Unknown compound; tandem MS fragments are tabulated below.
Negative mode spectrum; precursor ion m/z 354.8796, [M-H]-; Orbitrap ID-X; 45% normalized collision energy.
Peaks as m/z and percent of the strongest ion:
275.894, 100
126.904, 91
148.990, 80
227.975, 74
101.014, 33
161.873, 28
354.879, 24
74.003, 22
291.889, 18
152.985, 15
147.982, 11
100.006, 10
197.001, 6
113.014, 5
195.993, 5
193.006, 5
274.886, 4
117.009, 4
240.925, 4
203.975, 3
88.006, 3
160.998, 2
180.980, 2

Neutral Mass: 355.8883
Precursor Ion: C8H5ClIN2O2S-
Fragments: 275.894 C7H2ClIN2-, 148.990 C7H2ClN2-, 126.904 I-
Formula: C8H6ClIN2O2S
Rdbe: 6
Groups: benzene ring; imidazole; aryl chloride
Smiles: CS(=O)(=O)c1nc2cc(I)c(Cl)cc2[nH]1
